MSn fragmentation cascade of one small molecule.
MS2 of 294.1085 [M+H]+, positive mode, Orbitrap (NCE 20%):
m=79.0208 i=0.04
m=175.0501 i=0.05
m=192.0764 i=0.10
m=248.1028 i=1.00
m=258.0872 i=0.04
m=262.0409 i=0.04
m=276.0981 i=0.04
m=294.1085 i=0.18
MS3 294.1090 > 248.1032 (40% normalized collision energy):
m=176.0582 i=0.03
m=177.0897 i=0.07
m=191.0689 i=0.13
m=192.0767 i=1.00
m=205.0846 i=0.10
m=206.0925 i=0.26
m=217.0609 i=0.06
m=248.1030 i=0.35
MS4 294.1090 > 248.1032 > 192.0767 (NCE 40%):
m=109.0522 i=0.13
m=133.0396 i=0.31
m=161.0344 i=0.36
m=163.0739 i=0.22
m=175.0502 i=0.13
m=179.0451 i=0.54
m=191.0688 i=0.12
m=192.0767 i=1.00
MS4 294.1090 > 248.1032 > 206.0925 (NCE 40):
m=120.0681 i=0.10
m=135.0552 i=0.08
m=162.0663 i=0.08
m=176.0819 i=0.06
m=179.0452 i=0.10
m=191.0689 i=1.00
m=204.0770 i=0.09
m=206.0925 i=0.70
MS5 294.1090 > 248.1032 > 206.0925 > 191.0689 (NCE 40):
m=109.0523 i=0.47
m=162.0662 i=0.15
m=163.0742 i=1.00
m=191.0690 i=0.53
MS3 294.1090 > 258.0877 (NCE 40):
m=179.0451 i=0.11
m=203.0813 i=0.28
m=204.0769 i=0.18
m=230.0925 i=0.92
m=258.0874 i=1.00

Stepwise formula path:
C13H16N3O5+ -(CH2O2)-> C12H14N3O3+ -(C3H4O)-> C9H10N3O2+
C13H16N3O5+ -(CH2O2)-> C12H14N3O3+ -(C2H2O)-> C10H12N3O2+ -(CH3)-> C9H9N3O2+
C13H16N3O5+ -(H4O2)-> C13H12N3O3+
formula: C13H15N3O5
smiles: c1(C(=O)NCC(C)(O)C(=O)O)cc(C)nc2onc(C)c12
